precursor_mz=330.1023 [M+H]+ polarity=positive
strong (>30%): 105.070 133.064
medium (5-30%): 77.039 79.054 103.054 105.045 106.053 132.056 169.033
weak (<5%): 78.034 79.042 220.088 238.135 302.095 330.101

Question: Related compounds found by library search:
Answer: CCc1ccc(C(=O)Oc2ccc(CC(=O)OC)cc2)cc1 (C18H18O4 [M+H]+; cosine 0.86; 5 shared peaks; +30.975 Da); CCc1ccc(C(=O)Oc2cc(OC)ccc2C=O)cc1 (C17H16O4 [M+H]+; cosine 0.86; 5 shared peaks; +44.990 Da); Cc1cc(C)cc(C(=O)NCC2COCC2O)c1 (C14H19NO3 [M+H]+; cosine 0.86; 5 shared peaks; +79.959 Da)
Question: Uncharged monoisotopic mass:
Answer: 329.0946
Question: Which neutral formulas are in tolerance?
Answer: C23H11N3 (-0.8 ppm), C15H15N5O2S (+1.1 ppm), C14H17ClFN3O3 (+2.4 ppm), C13H14F3N5S (+8.6 ppm), C13H25Cl2NO2S (-10.0 ppm); 63 CHNOPSFCl formulas within 10 ppm
Question: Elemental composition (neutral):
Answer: C15H15N5O2S
Question: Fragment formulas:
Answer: 169.033 C8H9O2S+, 105.070 C8H9+, 103.054 C8H7+, 79.054 C6H7+, 77.039 C6H5+
Question: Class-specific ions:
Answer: 77.039 = phenyl
Question: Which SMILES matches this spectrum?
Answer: Cc1ccc(C)c(S(=O)(=O)Nc2ccccc2-n2cnnn2)c1
Question: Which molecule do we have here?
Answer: 2,5-dimethyl-N-[2-(1H-1,2,3,4-tetrazol-1-yl)phenyl]benzene-1-sulfonamide
Question: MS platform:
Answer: Bruker timsTOF Pro 2
Question: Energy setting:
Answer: stepped 20/40/60 eV
Question: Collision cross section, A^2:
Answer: 172.0
